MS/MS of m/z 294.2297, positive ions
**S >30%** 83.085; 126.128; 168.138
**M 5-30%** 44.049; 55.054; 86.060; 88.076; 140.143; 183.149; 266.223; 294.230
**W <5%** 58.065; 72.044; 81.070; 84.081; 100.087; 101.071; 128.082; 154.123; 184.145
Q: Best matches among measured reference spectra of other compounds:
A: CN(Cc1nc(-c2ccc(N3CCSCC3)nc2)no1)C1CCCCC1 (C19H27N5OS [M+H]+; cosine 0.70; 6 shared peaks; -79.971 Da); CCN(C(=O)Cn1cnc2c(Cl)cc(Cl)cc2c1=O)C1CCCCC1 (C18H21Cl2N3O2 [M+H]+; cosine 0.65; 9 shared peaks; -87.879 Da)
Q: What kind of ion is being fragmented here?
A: [M+H]+
Q: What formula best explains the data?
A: C15H27N5O
Q: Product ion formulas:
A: 168.138 C10H18NO+; 140.143 C9H18N+; 126.128 C8H16N+; 88.076 C4H10NO+; 86.060 C4H8NO+; 83.085 C6H11+; 55.054 C4H7+; 44.049 C2H6N+
Q: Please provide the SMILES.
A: CCN(C(=O)Cn1nnnc1C(C)(C)C)C1CCCCC1
Q: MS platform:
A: Orbitrap ID-X
Q: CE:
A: NCE 30
